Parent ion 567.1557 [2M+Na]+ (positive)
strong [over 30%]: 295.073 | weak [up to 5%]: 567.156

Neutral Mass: 272.0831
Formula: C11H16N2O4S
Instrument: Bruker timsTOF Pro 2
Collision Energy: 20 eV
Ccs: 217.0
